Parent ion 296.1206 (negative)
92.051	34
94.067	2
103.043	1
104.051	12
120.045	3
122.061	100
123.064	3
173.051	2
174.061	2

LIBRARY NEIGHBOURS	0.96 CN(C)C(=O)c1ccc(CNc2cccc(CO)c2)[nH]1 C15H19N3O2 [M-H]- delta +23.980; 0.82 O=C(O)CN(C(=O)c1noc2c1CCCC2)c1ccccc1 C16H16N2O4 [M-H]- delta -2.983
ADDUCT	[M-H]-
FORMULA	C17H16FN3O
GROUPS	alcohol; aniline nitrogen; benzene ring; pyrazole; aryl fluoride
SMILES	OCc1cccc(NCc2c[nH]nc2-c2ccc(F)cc2)c1
INSTRUMENT	Bruker timsTOF Pro 2
COLLISION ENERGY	40 eV
CCS	175.5
